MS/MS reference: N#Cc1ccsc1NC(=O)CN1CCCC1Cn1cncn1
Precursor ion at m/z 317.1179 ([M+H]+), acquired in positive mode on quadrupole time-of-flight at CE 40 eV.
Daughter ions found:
82.0651, 4 / 83.0725, 5 / 84.0805, 4 / 96.0811, 100 / 125.0840, 20 /
137.0170, 8 / 165.1142, 6 / 248.0858, 14
